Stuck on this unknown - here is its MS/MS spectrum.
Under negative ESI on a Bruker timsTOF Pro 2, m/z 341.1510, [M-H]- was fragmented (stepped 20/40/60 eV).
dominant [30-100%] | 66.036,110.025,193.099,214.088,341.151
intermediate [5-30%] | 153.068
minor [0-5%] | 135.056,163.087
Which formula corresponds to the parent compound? C19H22N2O4
Give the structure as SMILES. O=C(O)CC1CN(C(=O)c2cccn2CCc2ccccc2)CCO1
